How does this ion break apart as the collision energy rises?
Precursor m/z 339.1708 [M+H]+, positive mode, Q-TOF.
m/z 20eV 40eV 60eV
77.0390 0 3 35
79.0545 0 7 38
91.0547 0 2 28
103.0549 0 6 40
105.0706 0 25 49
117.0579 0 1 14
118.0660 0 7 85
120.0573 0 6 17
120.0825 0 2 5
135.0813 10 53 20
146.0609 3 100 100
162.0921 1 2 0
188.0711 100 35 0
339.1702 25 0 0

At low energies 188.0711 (C11H10NO2+) dominates the spectrum; 146.0609 (C9H8NO+) does so at high energies.
- Determine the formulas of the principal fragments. 188.0711 C11H10NO2+; 146.0609 C9H8NO+; 135.0813 C9H11O+; 120.0573 C8H8O+; 118.0660 C8H8N+; 117.0579 C8H7N+; 105.0706 C8H9+; 103.0549 C8H7+
- Molecular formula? C20H22N2O3
- Putative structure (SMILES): COc1ccc(CCNC(=O)c2ccc3c(c2)CCN3C(C)=O)cc1
